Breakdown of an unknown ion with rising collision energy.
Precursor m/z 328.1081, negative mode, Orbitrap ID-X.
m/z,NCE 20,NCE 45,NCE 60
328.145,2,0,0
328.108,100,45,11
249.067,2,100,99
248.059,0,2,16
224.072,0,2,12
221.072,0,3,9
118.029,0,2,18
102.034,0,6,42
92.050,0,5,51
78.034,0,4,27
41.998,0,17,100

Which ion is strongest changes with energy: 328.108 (C20H14N3O2-) at the low end, 41.998 (CNO-) at the high end.
Adduct	[M-H]-
Formula	C20H15N3O2
Smiles	O=C(Nc1ccc(N2Cc3ccccc3C2=O)cc1)c1cccnc1
